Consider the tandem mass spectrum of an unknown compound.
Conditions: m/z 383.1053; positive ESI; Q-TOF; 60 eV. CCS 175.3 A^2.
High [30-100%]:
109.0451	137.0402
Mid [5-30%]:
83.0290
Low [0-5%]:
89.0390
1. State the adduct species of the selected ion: [M+H]+
2. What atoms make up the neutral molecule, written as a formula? C15H18F4N2O3S
3. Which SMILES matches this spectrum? Cc1c(F)cccc1C(=O)N1CC(C(F)(F)F)C(S(=O)(=O)N(C)C)C1
